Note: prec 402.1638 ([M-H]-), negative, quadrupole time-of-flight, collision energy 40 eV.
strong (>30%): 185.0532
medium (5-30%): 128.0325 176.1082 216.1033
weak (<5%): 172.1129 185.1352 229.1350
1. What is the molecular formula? C21H23F2N3O3
2. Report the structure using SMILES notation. CC(C)(C)c1ccc(C(=O)NCC(=O)NCC(=O)Nc2ccc(F)c(F)c2)cc1
